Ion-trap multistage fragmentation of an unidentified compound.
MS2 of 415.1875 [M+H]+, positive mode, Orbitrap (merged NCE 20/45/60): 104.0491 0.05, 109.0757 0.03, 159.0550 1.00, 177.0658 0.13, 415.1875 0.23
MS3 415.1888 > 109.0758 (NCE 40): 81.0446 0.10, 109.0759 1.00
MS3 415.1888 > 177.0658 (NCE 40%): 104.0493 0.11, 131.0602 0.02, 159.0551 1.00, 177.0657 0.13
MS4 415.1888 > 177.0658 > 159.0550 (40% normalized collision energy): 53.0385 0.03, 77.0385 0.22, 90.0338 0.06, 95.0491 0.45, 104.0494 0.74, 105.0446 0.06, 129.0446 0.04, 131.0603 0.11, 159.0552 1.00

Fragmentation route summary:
C23H23N6O2+ -(C17H14N4O2)-> C6H9N2+
C23H23N6O2+ -(C14H14N4)-> C9H9N2O2+ -(H2O)-> C9H7N2O+
{"formula": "C23H22N6O2", "smiles": "Cc1cc(NC(=O)c2nn(C)c3ccccc23)ccc1NC(=O)c1cnc2n1CCC2"}
